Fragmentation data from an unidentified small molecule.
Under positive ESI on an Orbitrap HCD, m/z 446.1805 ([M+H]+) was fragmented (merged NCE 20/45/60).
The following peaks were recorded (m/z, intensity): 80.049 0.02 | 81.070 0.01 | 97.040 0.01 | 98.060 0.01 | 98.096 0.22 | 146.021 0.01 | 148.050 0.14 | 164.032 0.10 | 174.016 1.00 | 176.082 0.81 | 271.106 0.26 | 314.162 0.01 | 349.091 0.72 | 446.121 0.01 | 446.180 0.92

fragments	271.106 C13H14F3N2O+, 176.082 C9H10N3O+, 174.016 C7H3F3NO+, 148.050 C7H6N3O+, 98.096 C6H12N+
formula	C22H22F3N5O2
groups	amide, pyridine, piperidine, imidazole, trifluoromethyl
smiles	C1(c2cn3nc(OCC4CCN(C(=O)c5ccc(C(F)(F)F)nc5)CC4)ccc3n2)CC1
